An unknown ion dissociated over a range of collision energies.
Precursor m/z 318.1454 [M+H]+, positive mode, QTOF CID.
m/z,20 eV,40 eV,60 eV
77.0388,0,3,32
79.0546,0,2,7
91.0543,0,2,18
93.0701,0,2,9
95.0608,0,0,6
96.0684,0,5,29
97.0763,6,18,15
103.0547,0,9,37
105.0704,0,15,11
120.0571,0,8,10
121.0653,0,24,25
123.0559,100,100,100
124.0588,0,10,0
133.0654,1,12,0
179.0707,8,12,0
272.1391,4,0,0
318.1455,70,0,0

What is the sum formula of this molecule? C16H19N3O4
Structural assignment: Cc1c(C(=O)NCCc2ccc(OCC(=O)O)cc2)cnn1C
Which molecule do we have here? 2-(4-{2-[(1,5-dimethyl-1H-pyrazol-4-yl)formamido]ethyl}phenoxy)acetic acid
